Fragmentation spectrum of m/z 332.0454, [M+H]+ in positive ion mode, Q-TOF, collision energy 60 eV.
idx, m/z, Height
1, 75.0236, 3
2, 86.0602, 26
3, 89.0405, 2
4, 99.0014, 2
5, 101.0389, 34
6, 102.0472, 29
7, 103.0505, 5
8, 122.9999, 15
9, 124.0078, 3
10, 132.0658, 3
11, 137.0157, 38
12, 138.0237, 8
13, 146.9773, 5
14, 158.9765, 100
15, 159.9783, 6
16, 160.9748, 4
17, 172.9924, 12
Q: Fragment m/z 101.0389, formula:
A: C8H5+
Q: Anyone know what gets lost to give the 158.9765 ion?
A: C7H11NO4
Q: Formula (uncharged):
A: C14H15Cl2NO4
Q: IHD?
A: 7
Q: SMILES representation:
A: O=C(O)C1CN(C(=O)CCc2ccc(Cl)cc2Cl)CCO1
